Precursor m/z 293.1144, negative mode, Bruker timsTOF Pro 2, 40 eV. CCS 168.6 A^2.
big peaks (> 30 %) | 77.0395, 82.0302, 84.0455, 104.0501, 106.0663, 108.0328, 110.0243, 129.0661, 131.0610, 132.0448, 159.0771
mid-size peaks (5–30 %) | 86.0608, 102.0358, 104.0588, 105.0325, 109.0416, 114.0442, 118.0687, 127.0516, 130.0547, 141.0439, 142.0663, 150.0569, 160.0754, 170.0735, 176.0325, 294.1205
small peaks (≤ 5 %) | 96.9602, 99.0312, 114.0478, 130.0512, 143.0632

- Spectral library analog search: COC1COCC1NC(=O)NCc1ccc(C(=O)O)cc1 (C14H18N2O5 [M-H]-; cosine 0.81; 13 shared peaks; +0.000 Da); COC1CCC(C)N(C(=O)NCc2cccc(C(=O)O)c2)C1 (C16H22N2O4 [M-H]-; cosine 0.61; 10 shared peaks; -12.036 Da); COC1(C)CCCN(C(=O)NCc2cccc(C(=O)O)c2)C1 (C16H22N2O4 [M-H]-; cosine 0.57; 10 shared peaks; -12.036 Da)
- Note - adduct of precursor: [M-H]-
- Neutral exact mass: 294.1216
- Possible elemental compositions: C14H18N2O5 (+0.4 ppm), C17H23ClS (+2.6 ppm), C13H23ClO5 (-5.9 ppm), C13H21F2O3P (+6.9 ppm), C18H18N2S (+8.9 ppm); 31 CHNOPSFCl formulas within 10 ppm
- What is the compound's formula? C14H18N2O5
- Main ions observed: 132.0448 C8H6NO-; 131.0610 C8H7N2-; 106.0663 C7H8N-; 84.0455 C4H6NO-; 82.0302 C4H4NO-
- How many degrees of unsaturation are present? 7
- Proposed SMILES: COC1COCC1NC(=O)NCc1cccc(C(=O)O)c1
